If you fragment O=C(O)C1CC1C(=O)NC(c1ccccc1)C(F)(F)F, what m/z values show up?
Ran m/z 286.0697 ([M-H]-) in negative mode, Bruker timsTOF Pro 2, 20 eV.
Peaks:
intense: 162.0361 [C9H5FNO-], 198.0564 [C12H8NO2-], 202.0672 [C12H9FNO-], 226.0511 [C13H8NO3-], 266.0634 [C13H10F2NO3-], 286.0696 [C13H11F3NO3-]. moderate: 142.0300, 154.0659 [C11H8N-], 172.0410 [C7H7FNO3-], 182.0615 [C12H8NO-], 183.0454 [C12H7O2-], 222.0739 [C12H10F2NO-], 242.0793 [C12H11F3NO-], 246.0572 [C13H9FNO3-]. faint: 111.0088 [C5H3O3-], 200.0716 [C12H10NO2-].
CCS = 159.4
